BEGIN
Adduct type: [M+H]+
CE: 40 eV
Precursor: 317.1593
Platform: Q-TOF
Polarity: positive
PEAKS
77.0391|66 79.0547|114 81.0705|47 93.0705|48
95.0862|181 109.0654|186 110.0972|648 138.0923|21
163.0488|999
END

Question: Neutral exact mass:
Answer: 316.1511
Question: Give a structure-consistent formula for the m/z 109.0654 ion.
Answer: C7H9O+
Question: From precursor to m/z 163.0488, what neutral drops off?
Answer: C8H14N2O
Question: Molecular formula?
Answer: C14H19F3N4O
Question: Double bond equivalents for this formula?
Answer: 6
Question: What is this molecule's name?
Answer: N-{[1-methyl-3-(trifluoromethyl)-1H-pyrazol-5-yl]methyl}-2-azaspiro[3.4]octane-1-carboxamide
Question: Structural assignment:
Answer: Cn1nc(C(F)(F)F)cc1CNC(=O)C1NCC12CCCC2
